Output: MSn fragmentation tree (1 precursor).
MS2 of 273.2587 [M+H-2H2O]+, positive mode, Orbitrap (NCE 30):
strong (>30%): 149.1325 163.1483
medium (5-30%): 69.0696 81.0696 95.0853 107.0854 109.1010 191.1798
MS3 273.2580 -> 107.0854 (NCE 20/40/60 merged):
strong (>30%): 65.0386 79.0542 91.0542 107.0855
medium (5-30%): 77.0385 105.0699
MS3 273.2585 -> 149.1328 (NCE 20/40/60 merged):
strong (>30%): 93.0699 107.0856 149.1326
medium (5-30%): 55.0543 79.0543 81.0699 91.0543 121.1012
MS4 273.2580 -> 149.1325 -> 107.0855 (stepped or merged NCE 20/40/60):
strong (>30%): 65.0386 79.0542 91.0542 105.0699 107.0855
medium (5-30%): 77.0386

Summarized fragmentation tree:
C20H33+ -(C12H22)-> C8H11+
C20H33+ -(C9H16)-> C11H17+ -(C3H6)-> C8H11+
1. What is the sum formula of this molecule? C20H36O2
2. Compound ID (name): Sclareol
3. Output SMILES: C=CC(C)(O)CCC1C(C)(O)CCC2C(C)(C)CCCC21C
